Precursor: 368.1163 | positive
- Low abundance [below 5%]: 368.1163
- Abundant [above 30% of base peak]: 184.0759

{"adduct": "[M+H]+", "formula": "C20H18ClN3O2", "groups": "amide; benzene ring; pyridine; aryl chloride", "smiles": "c1cc(Cl)ccc1NC(=O)CNC(=O)CCc1ccc2ccccc2n1", "instrument": "Orbitrap ID-X", "collision_energy": "20% (normalized)"}
